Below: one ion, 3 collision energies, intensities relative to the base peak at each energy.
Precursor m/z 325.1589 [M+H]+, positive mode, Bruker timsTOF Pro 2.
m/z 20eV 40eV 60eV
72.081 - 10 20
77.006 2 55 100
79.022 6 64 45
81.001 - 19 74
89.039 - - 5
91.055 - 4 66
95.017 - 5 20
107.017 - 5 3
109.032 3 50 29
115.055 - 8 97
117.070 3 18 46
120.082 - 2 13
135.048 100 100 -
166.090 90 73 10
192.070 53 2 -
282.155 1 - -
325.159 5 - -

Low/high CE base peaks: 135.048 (C5H11O2S+) / 77.006 (C2H5OS+).
FRAGMENTS: 192.070 C7H14NO3S+; 166.090 C6H16NO2S+; 135.048 C5H11O2S+; 120.082 C8H10N+; 117.070 C9H9+; 115.055 C9H7+; 109.032 C3H9O2S+; 95.017 C2H7O2S+
FORMULA: C16H24N2O3S
SMILES: CCS(=O)(=O)CC(C)N(C)C(=O)NC1CC1c1ccccc1
NAME: 3-[1-(ethanesulfonyl)propan-2-yl]-3-methyl-1-(2-phenylcyclopropyl)urea
